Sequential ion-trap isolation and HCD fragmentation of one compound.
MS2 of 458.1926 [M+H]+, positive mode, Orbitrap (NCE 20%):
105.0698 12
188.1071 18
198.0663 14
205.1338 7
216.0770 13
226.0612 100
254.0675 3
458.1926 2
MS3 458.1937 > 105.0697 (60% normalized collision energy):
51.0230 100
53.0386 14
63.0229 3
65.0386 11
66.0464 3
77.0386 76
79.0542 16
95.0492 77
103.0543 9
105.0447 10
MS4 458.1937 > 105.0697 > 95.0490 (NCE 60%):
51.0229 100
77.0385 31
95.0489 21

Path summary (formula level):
C24H24N7O3+ -(C16H15N7O3)-> C8H9+
{"formula": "C24H23N7O3", "smiles": "O=C(Cn1cnc2c(nnn2-c2ccccc2)c1=O)NCc1ccccc1CN1CCCC1=O"}
